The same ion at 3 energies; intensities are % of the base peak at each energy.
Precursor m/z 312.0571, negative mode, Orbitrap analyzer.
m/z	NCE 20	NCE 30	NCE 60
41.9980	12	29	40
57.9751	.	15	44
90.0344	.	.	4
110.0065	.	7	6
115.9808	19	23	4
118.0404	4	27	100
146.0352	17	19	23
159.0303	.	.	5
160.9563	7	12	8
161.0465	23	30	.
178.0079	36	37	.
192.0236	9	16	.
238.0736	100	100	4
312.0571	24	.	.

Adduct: [M-H]-
Fragments: 192.0236 C8H6N3OS-; 178.0079 C7H4N3OS-; 146.0352 C7H4N3O-; 118.0404 C6H4N3-; 57.9751 CNS-; 41.9980 CNO-
Formula: C14H11N5O2S
Smiles: O=C(CSc1nnc(-c2cccnc2)o1)Nc1ccccn1
